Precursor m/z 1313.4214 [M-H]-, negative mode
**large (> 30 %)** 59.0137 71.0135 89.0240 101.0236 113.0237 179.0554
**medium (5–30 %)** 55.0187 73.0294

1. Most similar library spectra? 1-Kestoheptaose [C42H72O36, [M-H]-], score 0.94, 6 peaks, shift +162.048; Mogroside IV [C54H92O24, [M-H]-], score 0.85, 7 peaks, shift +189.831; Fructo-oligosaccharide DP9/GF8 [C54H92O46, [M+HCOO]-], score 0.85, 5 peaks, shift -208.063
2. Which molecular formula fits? C48H82O41
3. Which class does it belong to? Organic oxygen compounds / Organooxygen compounds
4. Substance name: Fructo-oligosaccharide DP8/GF7
5. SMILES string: OCC1OC(OC2(COC3(COC4(COC5(COC6(COC7(COC8(CO)OC(CO)C(O)C8O)OC(CO)C(O)C7O)OC(CO)C(O)C6O)OC(CO)C(O)C5O)OC(CO)C(O)C4O)OC(CO)C(O)C3O)OC(CO)C(O)C2O)C(O)C(O)C1O
6. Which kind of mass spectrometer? Orbitrap ID-X, MSn scans merged into one pseudo-MS2
7. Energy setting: NCE 20/40/45/60 merged
